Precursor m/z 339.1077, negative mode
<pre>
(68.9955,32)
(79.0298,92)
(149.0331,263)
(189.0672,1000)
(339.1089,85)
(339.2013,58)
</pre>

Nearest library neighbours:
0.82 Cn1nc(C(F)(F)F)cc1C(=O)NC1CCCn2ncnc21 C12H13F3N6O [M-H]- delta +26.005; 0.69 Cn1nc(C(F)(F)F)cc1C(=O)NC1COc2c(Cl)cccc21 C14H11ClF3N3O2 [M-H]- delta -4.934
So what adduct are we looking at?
[M-H]-
Formula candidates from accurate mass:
C15H15F3N4O2 (+0.8 ppm), C18H17FN4S (-2.4 ppm), C16H20O8 (-2.5 ppm), C12H17ClN8O2 (-3.9 ppm); 37 CHNOPSFCl formulas within 5 ppm
Composition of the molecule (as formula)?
C15H15F3N4O2
Calc. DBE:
9
What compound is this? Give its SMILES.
CCC(=O)Nc1ccc(NC(=O)c2cc(C(F)(F)F)nn2C)cc1
MS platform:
Orbitrap ID-X
Which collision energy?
30% (normalized)
